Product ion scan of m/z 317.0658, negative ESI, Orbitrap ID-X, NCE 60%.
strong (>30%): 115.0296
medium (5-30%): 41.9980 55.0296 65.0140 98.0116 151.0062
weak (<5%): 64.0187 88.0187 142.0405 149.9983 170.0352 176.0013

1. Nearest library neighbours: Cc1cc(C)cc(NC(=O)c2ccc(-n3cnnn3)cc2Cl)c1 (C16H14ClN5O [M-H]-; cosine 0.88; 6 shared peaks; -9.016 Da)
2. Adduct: [M-H]-
3. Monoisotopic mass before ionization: 318.0744
4. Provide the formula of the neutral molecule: C12H11ClN8O
5. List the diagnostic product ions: 41.9980 = cyanate
6. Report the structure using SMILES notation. Cn1cnnc1CNC(=O)c1ccc(-n2cnnn2)cc1Cl
